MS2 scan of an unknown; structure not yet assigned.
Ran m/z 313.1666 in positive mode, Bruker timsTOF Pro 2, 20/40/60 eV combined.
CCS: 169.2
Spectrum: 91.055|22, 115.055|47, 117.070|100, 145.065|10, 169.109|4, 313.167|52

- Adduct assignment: [M+H]+
- Formula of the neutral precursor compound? C17H20N4O2
- Can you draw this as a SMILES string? n1cn(C)c(C2CN(C(=O)C3(c4ccccc4)CC3)CCO2)n1
- Name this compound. 2-(4-methyl-4H-1,2,4-triazol-3-yl)-4-(1-phenylcyclopropanecarbonyl)morpholine
